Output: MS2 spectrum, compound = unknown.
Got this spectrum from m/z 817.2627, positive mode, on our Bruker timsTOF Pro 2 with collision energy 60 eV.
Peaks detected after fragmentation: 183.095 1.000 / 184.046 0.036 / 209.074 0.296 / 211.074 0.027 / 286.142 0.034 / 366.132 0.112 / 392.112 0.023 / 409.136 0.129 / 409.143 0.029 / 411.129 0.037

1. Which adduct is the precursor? [2M+H]+
2. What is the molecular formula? C18H24N4O3S2
3. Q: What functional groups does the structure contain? sulfonamide, urea, benzene ring, thiazole
4. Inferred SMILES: CCC1CCc2nc(NC(=O)NCc3ccc(S(N)(=O)=O)cc3C)sc2C1
